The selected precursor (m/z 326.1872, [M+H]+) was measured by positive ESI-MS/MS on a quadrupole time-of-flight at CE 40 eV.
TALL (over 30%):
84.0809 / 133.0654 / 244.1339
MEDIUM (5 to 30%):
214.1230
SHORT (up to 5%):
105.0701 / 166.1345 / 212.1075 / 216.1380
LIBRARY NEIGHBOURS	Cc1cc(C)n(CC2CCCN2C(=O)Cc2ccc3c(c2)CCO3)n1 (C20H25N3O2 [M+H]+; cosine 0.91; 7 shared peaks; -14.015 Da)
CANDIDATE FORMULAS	C13H29Cl2N5 (-0.2 ppm), C17H28NO3P (-2.3 ppm), C19H23N3O2 (+2.8 ppm), C16H27ClF3N (+4.6 ppm), C11H27N5O4S (+4.8 ppm); 27 CHNOPSFCl formulas within 10 ppm
FORMULA	C19H23N3O2
PRECURSOR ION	C19H24N3O2+
SMILES	Cc1cnn(CC2CCCN2C(=O)Cc2ccc3c(c2)CCO3)c1
